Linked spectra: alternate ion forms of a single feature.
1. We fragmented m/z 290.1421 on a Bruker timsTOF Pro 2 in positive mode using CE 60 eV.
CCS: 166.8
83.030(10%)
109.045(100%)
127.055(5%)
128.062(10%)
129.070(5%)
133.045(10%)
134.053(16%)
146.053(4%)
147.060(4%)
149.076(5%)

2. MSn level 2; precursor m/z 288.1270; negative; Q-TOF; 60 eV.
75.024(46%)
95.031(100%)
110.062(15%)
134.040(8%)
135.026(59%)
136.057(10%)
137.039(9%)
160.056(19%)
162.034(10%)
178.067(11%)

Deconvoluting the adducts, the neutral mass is 289.1348 from 290.1421 as [M+H]+; 289.1343 from 288.1270 as [M-H]-.
Q: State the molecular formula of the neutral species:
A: C14H16FN5O
Q: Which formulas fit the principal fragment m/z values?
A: from the [M+H]+ precursor, 134.053 C9H7F+; 133.045 C9H6F+; 129.070 C10H9+; 127.055 C10H7+; 109.045 C7H6F+
Q: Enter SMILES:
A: O=C(CCc1nn[nH]n1)N1CCCC1c1cccc(F)c1
